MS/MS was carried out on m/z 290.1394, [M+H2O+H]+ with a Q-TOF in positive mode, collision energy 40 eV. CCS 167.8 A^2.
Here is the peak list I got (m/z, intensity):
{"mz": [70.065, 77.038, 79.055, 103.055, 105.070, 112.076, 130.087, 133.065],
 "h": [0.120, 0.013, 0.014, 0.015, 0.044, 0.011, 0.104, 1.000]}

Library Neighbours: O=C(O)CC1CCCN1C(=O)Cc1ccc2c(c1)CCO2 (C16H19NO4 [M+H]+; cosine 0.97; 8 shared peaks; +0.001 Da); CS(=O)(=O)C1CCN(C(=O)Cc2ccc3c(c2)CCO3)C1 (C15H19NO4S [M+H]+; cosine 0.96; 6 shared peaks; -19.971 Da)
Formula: C16H17NO3
Fragments: 133.065 C9H9O+; 105.070 C8H9+; 70.065 C4H8N+
Smiles: O=C(O)c1ccc2c(c1)CCN2C(=O)C1CC=CCC1
